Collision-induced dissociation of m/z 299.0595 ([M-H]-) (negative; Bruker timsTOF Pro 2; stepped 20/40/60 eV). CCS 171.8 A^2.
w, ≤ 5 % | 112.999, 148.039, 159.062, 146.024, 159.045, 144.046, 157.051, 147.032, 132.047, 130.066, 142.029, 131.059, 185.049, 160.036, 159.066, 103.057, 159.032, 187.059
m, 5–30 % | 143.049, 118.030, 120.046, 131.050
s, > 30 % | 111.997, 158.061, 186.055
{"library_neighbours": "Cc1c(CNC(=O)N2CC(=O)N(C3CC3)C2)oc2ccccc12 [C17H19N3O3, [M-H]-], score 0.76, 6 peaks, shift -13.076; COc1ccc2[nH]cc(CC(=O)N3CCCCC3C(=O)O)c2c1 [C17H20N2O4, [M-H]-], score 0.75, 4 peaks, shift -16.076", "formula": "C16H13ClN2O2", "fragments": "186.055 C11H8NO2-; 158.061 C10H8NO-; 148.039 C8H6NO2-; 143.049 C10H7O-; 131.050 C9H7O-; 120.046 C7H6NO-; 118.030 C7H4NO-; 111.997 C5H3ClN-", "rdbe": "11", "groups": "amide; benzene ring; pyridine; aryl chloride; alkyne", "smiles": "C#CCOc1cccc(CNC(=O)c2ccncc2Cl)c1"}
